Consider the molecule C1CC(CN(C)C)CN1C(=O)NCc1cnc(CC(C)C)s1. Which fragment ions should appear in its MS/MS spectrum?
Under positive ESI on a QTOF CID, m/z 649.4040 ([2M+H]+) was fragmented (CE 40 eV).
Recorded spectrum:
143.074; 3 | 154.067; 3 | 155.118; 4 | 172.146; 5 | 184.145; 9 | 325.205; 100
Ion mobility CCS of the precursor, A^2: 251.0
